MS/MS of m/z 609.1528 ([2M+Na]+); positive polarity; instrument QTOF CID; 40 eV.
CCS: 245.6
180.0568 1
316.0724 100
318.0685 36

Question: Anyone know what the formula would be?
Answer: C15H16ClNO3
Question: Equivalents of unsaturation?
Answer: 8
Question: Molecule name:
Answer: 4-(5-chloro-1-benzofuran-2-carbonyl)-2,6-dimethylmorpholine
Question: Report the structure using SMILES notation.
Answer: CC1CN(C(=O)c2cc3cc(Cl)ccc3o2)CC(C)O1
